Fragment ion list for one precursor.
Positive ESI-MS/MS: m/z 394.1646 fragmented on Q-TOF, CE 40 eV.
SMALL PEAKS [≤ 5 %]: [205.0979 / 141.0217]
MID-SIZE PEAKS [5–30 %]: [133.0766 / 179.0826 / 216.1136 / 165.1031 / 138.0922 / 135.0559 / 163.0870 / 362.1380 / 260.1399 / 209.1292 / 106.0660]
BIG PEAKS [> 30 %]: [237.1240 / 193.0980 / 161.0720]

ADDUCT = [M+H]+
FORMULA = C18H24ClN5O3
SMILES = COCCn1nc2c(c1C(=O)N1CC(n3cc(Cl)cn3)C1)CC(C)OC2C
